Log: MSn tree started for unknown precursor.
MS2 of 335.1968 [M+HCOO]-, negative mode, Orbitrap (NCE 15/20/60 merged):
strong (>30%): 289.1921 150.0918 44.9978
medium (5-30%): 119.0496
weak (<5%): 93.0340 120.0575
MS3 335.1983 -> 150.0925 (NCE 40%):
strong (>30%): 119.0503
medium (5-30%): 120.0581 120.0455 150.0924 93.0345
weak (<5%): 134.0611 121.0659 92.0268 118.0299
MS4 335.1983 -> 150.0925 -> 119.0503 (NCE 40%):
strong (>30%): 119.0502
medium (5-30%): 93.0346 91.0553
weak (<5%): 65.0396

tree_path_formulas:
C18H27N2O4- -(C9H15NO3)-> C9H12NO- -(CH5N)-> C8H7O-
Question: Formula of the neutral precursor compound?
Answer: C17H26N2O2
Question: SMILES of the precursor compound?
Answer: CC(c1cccc(O)c1)N(C)C(=O)NC1CCCCCC1
